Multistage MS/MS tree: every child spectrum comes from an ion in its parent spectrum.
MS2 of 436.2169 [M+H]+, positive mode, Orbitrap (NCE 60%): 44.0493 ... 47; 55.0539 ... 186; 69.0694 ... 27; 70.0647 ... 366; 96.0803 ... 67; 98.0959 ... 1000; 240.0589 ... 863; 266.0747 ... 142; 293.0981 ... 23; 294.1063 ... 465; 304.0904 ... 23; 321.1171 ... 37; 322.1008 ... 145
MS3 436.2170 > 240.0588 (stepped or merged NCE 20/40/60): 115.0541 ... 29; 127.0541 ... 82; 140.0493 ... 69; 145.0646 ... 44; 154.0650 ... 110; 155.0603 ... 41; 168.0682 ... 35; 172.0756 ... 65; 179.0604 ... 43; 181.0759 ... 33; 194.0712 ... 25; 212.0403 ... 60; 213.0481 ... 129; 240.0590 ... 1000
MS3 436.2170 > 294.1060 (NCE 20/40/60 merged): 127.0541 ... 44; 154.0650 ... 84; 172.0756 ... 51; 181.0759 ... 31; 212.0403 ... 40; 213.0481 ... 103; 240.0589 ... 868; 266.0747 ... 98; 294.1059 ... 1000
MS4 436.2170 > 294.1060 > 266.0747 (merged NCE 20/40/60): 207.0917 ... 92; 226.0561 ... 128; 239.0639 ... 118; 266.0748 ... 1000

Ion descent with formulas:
C24H30N5OS+ -(C11H20N2O)-> C13H10N3S+
C24H30N5OS+ -(C7H14N2O)-> C17H16N3S+ -(C2H4)-> C15H12N3S+
1. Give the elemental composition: C24H29N5OS
2. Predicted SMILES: CN1CCC(NC(=O)C2CCN(c3nc4ccc(-c5ccccc5)nc4s3)CC2)CC1
3. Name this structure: N-(1-METHYLPIPERIDIN-4-YL)-1-{5-PHENYL-[1,3]THIAZOLO[5,4-B]PYRIDIN-2-YL}PIPERIDINE-4-CARBOXAMIDE
